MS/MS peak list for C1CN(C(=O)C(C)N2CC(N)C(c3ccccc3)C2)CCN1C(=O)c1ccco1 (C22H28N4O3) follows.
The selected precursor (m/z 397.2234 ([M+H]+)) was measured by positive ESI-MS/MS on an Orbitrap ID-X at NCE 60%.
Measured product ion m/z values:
ABUNDANT, above 30% of base peak:
68.049 129.070 172.112 189.139
LESS ABUNDANT, 5-30%:
56.049 85.076 91.054 117.070 132.081 146.096 160.112
LOW ABUNDANCE, below 5%:
105.070 115.054 120.081 128.062 131.086
